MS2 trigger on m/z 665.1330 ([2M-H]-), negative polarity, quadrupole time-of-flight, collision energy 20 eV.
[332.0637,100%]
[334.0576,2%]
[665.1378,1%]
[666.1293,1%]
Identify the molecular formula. C13H19NO5S2
